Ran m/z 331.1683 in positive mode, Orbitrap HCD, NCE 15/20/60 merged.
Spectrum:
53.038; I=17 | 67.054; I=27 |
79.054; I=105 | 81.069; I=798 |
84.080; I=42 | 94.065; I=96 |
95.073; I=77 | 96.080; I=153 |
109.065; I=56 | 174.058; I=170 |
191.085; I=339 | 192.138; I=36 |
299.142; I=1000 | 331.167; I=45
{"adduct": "[M+H]+", "formula": "C15H26N2O4S", "smiles": "C1(CNC(=O)C2CC=CCC2)(OC)CCN(S(C)(=O)=O)CC1"}
